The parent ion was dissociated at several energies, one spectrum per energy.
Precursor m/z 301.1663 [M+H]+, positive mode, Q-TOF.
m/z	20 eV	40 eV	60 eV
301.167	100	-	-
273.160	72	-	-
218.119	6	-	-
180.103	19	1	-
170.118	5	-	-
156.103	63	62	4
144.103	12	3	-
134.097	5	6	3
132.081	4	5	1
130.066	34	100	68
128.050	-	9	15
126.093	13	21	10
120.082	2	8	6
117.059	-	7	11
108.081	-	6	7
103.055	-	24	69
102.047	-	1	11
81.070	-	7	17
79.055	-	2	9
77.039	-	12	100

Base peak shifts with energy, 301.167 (C16H21N4O2+) first, then 77.039 (C6H5+) at the top of the ramp.
{"fragments": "156.103 C8H14NO2+, 144.103 C7H14NO2+, 126.093 C7H12NO+, 81.070 C6H9+, 77.039 C6H5+", "formula": "C16H20N4O2", "smiles": "O=C(O)CCC1CCCN1Cc1cn(-c2ccccc2)nn1"}
